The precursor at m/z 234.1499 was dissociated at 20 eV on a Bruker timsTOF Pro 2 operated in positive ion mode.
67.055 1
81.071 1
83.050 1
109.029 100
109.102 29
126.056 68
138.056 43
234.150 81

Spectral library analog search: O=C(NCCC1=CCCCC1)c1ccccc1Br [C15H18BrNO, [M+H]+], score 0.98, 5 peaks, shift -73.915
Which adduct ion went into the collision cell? [M+H-H2O]+
Q: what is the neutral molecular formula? C14H21NO3
Top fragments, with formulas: 138.056 C7H8NO2+; 126.056 C6H8NO2+; 109.102 C8H13+; 109.029 C6H5O2+
Write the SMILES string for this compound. Cc1ccc(C(=O)NCC2(O)CCCCCC2)o1
